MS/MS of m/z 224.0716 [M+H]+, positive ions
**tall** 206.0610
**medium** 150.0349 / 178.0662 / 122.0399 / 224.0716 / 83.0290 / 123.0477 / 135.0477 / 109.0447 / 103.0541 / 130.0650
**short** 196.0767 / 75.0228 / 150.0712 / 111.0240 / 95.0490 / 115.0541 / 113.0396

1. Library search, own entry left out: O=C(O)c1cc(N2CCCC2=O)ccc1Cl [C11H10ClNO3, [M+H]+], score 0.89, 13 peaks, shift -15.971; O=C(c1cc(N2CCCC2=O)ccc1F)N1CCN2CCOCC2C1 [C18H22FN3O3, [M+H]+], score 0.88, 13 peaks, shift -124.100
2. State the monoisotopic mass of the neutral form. 223.0645
3. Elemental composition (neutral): C11H10FNO3
4. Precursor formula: C11H11FNO3+
5. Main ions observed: 206.0610 C11H9FNO2+; 178.0662 C10H9FNO+; 150.0349 C8H5FNO+
6. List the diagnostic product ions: 109.0447 = fluorobenzyl
7. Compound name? 2-fluoro-5-(2-oxopyrrolidin-1-yl)benzoic acid
8. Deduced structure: O=C(O)c1cc(N2CCCC2=O)ccc1F
9. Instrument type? Orbitrap ID-X, MSn scans merged into one pseudo-MS2
10. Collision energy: NCE 20/30/40/60 merged
